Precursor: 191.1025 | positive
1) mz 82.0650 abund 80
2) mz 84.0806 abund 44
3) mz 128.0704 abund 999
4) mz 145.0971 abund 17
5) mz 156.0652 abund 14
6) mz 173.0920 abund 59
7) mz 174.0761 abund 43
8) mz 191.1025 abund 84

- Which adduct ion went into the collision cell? [M+H]+
- Formulas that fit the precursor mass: C7H14N2O4 (-0.7 ppm)
- Determine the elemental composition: C7H14N2O4
- Major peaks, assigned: 173.0920 C7H13N2O3+; 128.0704 C6H10NO2+; 82.0650 C5H8N+
- State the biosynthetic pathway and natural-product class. Amino acids and Peptides; Small peptides
- Translate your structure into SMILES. NC(CCCC(N)C(=O)O)C(=O)O
- Can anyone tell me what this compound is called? 2,6-Diaminopimelic acid
- Most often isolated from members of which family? Streptomycetaceae
- Instrument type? Orbitrap ID-X
- Energy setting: NCE 20%
